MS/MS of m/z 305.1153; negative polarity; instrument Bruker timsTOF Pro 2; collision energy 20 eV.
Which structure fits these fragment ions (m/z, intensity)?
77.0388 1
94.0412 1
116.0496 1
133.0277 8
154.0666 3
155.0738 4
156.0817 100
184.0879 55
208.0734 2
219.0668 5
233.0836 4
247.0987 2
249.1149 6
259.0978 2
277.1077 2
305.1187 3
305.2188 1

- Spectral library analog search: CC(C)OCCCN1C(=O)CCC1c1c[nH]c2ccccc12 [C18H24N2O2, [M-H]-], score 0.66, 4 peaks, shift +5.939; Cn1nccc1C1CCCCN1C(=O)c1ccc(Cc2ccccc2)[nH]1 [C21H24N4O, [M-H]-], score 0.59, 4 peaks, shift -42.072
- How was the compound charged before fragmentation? [M-H]-
- Which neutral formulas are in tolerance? C16H14N6O (-1.1 ppm), C15H18N2O5 (+3.3 ppm), C9H20F2N2O7 (-4.2 ppm), C12H22N2O5S (-7.7 ppm), C7H21Cl2FN8 (-8.0 ppm); 41 CHNOPSFCl formulas within 10 ppm
- Suggest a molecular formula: C16H14N6O
- Compound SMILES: O=C(Nc1cncnc1)c1nnn(-c2ccccc2)c1C1CC1
